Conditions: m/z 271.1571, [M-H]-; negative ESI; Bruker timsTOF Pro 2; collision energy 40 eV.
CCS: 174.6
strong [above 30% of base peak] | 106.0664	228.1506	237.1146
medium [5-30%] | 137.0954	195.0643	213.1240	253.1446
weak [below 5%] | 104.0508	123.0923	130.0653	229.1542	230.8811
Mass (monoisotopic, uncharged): 272.1637. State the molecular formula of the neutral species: C15H20N4O. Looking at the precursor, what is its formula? C15H19N4O-. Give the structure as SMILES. Cc1ccc(-n2nc(C(C)(C)C)cc2NC(N)=O)cc1.
